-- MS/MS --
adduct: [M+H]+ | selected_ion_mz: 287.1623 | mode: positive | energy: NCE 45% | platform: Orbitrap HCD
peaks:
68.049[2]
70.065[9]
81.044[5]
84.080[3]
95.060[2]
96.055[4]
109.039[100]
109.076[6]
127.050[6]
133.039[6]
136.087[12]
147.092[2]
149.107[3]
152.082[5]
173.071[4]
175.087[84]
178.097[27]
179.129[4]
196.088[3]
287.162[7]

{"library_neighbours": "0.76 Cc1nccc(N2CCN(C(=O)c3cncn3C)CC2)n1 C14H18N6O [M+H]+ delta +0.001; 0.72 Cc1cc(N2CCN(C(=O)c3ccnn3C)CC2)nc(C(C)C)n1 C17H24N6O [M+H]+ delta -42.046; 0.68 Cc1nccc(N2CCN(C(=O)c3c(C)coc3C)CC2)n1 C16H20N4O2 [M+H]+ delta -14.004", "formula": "C14H18N6O", "diagnostic_ions": "70.065 = pyrrolinium (proline/pyrrolidine immonium)", "smiles": "Cn1ncc(CNC(=O)c2ccc(N3CCCC3)nc2)n1"}
